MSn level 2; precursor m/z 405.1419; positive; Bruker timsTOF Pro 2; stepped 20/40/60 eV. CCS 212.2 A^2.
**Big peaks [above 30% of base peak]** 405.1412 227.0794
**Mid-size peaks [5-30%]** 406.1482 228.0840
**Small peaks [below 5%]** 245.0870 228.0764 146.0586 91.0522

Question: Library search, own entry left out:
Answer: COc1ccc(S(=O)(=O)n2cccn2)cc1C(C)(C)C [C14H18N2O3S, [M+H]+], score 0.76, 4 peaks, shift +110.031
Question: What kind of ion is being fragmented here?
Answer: [M+Na]+
Question: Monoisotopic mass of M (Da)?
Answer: 382.1529
Question: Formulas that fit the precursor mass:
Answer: C21H22N2O5 (-0.5 ppm), C24H27ClS (+1.3 ppm), C16H22F4N2O4 (+2.9 ppm), C15H20F2N8S (+7.1 ppm), C13H24ClF5N4O (-8.4 ppm); 108 CHNOPSFCl formulas within 10 ppm
Question: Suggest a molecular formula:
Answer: C21H22N2O5
Question: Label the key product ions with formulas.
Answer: 227.0794 C11H12N2NaO2+
Question: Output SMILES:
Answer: COc1ccc(C(CC(=O)O)NC(=O)c2ccc3c(c2)CCN3C(C)=O)cc1
